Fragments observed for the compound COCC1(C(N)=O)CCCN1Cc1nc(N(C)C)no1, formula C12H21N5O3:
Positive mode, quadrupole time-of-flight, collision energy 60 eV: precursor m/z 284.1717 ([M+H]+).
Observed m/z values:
80.050 (4) (C5H6N+)
82.066 (59) (C5H8N+)
85.066 (9) (C5H9O+)
86.061 (5) (C4H8NO+)
94.066 (4) (C6H8N+)
96.082 (9) (C6H10N+)
97.089 (4) (C6H11N+)
98.061 (9) (C5H8NO+)
110.061 (3) (C6H8NO+)
111.068 (3) (C4H7N4+)
112.076 (4) (C6H10NO+)
114.092 (100) (C6H12NO+)
126.092 (11) (C7H12NO+)
CCS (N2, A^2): 165.4
